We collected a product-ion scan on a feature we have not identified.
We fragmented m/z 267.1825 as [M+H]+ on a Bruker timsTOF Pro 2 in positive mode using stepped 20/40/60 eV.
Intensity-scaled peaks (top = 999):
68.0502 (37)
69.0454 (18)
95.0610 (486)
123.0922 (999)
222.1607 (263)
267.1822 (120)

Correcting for [M+H]+, the parent compound comes out at 267.1825 - 1.0073 = 266.1752 Da.
The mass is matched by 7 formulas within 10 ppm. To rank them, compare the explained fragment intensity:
C13H22N4O2 +3.6 ppm, 100%
C10H23FN4O3 -0.7 ppm, 15%
C11H27N2O3P -2.7 ppm, 15%
C12H27ClN2O2 -3.3 ppm, 15%
Top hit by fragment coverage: C13H22N4O2 [+3.6 ppm, RDBE 5]
Consistent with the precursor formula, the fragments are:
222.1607 C12H20N3O+, loss of formamide (or NH3 + CO) (CH3NO)
123.0922 C7H11N2+, loss of C6H12N2O2
95.0610 C5H7N2+, loss of C8H16N2O2
68.0502 C4H6N+, loss of C9H17N3O2
The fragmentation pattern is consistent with CCn1cc(CCN2CCOC(C)C2C(N)=O)cn1, formula C13H22N4O2.
